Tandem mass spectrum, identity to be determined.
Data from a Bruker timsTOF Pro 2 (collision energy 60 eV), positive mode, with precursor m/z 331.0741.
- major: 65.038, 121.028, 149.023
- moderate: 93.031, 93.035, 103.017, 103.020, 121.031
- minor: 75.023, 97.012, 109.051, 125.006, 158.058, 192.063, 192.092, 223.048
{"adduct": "[M+H]+", "formula": "C16H14N2O4S", "smiles": "c1(C(=O)O)ccc(C(=O)N2CCNC(=O)C2c2cccs2)cc1"}
